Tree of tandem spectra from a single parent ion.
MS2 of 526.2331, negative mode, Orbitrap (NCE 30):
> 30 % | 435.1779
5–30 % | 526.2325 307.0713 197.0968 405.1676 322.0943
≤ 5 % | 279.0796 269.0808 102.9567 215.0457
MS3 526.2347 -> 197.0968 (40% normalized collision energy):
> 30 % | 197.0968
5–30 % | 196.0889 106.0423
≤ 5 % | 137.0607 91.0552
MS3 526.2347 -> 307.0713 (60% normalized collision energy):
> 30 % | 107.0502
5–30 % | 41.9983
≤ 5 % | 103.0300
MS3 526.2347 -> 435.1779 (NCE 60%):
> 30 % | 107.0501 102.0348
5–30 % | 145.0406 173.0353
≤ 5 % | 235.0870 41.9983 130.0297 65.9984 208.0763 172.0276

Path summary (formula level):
C31H32N3O5- -(C17H19N3O4)-> C14H13O-
C31H32N3O5- -(C14H21NO)-> C17H11N2O4-
C31H32N3O5- -(C7H7)-> C24H25N3O5-
ADDUCT: [M-H]-
FORMULA: C31H33N3O5
SMILES: Cc1cc(C(O)=C2C(=O)C(=O)N(CCCN3CCOCC3)C2c2ccncc2)ccc1OCc1ccccc1
